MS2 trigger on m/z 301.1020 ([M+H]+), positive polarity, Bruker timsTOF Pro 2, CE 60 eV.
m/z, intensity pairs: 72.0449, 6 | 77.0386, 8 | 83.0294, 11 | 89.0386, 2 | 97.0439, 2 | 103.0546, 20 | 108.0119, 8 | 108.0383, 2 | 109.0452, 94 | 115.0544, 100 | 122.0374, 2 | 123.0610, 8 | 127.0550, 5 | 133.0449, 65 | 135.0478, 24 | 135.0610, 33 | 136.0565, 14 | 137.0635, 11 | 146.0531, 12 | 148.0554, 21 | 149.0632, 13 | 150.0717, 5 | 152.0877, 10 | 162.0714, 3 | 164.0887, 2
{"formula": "C13H17FN2O3S", "smiles": "CN(C)S(=O)(=O)CC(=O)NC1CC1c1cccc(F)c1"}
